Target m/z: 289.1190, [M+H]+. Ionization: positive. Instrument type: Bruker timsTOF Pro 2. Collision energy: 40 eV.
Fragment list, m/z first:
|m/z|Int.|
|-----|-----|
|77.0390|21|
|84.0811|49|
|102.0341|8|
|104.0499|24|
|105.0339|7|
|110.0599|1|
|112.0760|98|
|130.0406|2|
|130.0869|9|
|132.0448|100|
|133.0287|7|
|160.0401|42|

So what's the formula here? C15H16N2O4. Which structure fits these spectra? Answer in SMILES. c12ccccc1c(CC(=O)N1CCCC(C(=O)O)C1)no2.
